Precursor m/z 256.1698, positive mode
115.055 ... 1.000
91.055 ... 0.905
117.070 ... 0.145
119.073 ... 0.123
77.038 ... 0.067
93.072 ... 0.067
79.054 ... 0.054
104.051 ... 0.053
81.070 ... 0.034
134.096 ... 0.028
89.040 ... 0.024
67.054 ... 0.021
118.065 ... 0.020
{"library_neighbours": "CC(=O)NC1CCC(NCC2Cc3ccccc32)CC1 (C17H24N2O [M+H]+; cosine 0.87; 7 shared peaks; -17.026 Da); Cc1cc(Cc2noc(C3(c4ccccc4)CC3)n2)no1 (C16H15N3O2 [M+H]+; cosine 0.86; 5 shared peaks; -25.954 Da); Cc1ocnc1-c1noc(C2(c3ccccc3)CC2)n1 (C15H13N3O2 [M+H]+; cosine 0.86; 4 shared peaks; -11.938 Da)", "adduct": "[M+H-H2O]+", "neutral_mass": "273.1729", "formula": "C17H23NO2", "fragments": "119.073 C8H9N+, 117.070 C9H9+, 115.055 C9H7+, 91.055 C7H7+, 77.038 C6H5+", "smiles": "O=C(CC1(O)CCCCC1)NC1(c2ccccc2)CC1", "name": "2-(1-hydroxycyclohexyl)-N-(1-phenylcyclopropyl)acetamide", "instrument": "Bruker timsTOF Pro 2", "collision_energy": "60 eV", "ccs": "167.9"}
